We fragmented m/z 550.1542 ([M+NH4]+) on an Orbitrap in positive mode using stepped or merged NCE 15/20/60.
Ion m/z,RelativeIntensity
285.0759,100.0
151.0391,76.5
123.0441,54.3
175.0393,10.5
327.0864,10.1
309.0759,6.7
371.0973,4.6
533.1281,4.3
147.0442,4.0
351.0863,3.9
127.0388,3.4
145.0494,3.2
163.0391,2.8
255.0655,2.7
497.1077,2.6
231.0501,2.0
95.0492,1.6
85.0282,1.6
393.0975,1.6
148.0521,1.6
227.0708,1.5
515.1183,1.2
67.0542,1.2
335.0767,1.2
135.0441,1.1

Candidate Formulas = C22H19ClF6N6O (-1.8 ppm), C25H24O13 (-2.5 ppm), C17H26ClFN4O12 (-3.0 ppm), C24H22F2N4O6S (-4.6 ppm); 329 CHNOPSFCl formulas within 5 ppm
Formula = C25H24O13
Fragments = 285.0759 C16H13O5+, 151.0391 C8H7O3+, 123.0441 C7H7O2+
Groups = carboxylic acid; ester; alcohol; glycoside; benzene ring
Smiles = O=C(O)CC(=O)OCC1OC(Oc2ccc3c(c2)OCC2c4cc5c(cc4OC32)OCO5)C(O)C(O)C1O
Name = (-)-Maackiain-3-O-glucosyl-6''-O-malonate
Main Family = Fabaceae
